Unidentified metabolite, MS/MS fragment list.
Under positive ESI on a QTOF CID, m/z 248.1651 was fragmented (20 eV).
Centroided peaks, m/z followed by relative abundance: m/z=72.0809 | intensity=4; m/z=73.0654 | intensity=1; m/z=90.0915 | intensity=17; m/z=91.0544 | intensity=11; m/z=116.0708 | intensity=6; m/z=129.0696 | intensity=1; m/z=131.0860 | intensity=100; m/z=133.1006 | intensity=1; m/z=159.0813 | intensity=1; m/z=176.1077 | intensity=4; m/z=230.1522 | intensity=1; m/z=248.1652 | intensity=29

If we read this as [M+H]+, the neutral should be 248.1651 - 1.0073 = 247.1578 Da.
Searched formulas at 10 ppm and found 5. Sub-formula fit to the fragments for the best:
C12H22FNO3 -2.2 ppm, 19%
C15H21NO2 +2.4 ppm, 97%
C10H22ClN5 +5.9 ppm, 7%
C8H18FN7O +8.6 ppm, 88%
Preferred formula C15H21NO2 -- +2.4 ppm, RDBE 6, strongest fragment support.
Which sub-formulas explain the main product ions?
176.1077 C11H14NO+, loss of C4H8O
131.0860 C10H11+, loss of C5H11NO2
116.0708 C5H10NO2+, loss of C10H12
91.0544 C7H7+, loss of C8H15NO2; benzyl/tropylium
90.0915 C4H12NO+, loss of C11H10O
72.0809 C4H10N+, loss of C11H12O2
Candidate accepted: CCC(CO)NC(=O)C(c1ccccc1)C1CC1, C15H21NO2.
